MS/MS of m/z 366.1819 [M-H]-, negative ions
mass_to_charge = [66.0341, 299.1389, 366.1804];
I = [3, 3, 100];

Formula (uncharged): C21H25N3O3. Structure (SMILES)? O=C(CC1(Cn2cccc2)CCCCC1)Nc1ccc2c(c1)OCC(=O)N2. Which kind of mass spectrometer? Orbitrap ID-X. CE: NCE 20.
